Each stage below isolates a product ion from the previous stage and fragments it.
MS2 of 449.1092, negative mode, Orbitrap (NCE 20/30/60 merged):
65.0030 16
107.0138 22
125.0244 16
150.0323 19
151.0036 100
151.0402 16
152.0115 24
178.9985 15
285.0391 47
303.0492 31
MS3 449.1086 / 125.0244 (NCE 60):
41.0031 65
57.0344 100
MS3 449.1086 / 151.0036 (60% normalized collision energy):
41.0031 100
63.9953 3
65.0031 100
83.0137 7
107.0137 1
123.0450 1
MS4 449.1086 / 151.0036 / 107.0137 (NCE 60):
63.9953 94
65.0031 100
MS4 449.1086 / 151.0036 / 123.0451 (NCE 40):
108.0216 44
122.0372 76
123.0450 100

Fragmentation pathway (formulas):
C21H21O11-, minus C15H16O8 gives C6H5O3-
C21H21O11-, minus C14H18O7 gives C7H3O4-, minus CO2 gives C6H3O2-
1. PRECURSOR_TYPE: [M-H]-
2. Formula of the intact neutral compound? C21H22O11
3. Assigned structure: CC1OC(OC2C(=O)c3c(O)cc(O)cc3OC2c2ccc(O)c(O)c2)C(O)C(O)C1O
4. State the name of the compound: Astilbin
5. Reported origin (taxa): Smilax glabra, Vitis vinifera, Hypericum perforatum, Engelhardia roxburghiana and others
